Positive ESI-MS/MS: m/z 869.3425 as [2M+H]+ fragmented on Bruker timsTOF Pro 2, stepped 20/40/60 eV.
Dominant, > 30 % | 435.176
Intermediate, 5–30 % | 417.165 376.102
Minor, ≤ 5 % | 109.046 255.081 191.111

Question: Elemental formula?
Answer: C22H27FN2O4S
Question: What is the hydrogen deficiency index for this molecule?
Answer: 10
Question: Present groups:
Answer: amide, alcohol, sulfonamide, benzene ring, pyrrolidine, aryl fluoride
Question: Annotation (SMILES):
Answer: CCN(C)C(=O)c1cccc(S(=O)(=O)N2CCC(CO)(Cc3ccc(F)cc3)C2)c1
